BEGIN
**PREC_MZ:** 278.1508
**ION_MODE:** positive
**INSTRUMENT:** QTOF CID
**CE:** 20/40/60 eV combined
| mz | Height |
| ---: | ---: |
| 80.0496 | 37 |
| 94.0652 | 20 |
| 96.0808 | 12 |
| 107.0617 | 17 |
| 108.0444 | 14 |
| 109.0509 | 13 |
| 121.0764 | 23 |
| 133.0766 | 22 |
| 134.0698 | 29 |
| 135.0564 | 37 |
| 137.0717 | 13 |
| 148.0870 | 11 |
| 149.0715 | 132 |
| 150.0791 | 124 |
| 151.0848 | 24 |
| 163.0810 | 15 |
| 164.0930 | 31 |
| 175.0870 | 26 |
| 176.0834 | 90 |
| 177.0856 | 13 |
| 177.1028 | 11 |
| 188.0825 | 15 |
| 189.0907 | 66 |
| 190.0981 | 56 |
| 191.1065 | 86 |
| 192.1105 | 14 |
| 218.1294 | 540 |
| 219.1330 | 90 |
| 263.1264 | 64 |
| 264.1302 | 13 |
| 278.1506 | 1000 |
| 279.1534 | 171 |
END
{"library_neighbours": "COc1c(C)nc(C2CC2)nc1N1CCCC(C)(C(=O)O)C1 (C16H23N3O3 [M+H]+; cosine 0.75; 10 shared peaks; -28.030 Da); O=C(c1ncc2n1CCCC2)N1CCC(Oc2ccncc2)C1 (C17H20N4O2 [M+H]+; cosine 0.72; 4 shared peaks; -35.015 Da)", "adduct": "[M+H]+", "formula": "C14H19N3O3", "fragments": "218.1294 C12H16N3O+, 150.0791 C8H10N2O+, 149.0715 C8H9N2O+", "smiles": "COc1c(C)nc(C2CC2)nc1N1CCC(C(=O)O)C1"}
